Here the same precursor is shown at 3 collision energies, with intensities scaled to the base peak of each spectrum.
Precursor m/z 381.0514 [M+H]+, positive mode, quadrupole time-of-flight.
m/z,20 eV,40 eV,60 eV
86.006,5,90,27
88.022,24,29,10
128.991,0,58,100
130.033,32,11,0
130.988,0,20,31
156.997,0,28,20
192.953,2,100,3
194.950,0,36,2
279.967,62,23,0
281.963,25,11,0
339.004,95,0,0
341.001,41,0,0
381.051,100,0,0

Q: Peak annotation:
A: 339.004 C11H13ClFN2O3S2+, 279.967 C9H8ClFNO2S2+, 88.022 C3H6NS+, 86.006 C3H4NS+
Q: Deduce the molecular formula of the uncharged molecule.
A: C14H18ClFN2O3S2
Q: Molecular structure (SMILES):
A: CC(C)N(C)C(=O)C1CSCN1S(=O)(=O)c1cc(F)ccc1Cl
